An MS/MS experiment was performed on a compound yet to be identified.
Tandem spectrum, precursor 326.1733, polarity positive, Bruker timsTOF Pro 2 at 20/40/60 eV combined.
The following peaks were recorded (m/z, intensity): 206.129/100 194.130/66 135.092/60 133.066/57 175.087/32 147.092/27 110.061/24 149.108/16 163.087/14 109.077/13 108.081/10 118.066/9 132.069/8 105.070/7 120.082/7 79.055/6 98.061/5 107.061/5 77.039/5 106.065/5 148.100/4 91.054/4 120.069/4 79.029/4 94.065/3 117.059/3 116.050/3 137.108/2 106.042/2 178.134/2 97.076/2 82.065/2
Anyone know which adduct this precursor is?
[M+H]+
What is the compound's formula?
C16H19N7O
Elucidated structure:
Cc1c(C2C(CNc3nccnc3C#N)CC(=O)N2C)cnn1C
